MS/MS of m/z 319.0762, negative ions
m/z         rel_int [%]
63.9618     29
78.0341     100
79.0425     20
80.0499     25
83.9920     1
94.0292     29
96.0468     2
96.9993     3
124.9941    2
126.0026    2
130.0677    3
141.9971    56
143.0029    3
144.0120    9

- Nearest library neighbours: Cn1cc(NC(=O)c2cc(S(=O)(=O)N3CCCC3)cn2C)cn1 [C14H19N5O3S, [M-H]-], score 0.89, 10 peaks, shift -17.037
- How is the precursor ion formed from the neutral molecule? [M-H]-
- Formulas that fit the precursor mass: C23H12O2 (-0.8 ppm), C15H16N2O4S (+1.2 ppm), C11H23F2O2PS2 (-3.2 ppm), C10H16F4N2O3S (+5.3 ppm); 77 CHNOPSFCl formulas within 10 ppm
- What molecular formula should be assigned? C15H16N2O4S
- Deduced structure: Cn1cc(S(=O)(=O)N2CCc3ccccc3C2)cc1C(=O)O
- MS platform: Bruker timsTOF Pro 2
- Collision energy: 60 eV
- CCS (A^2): 188.0
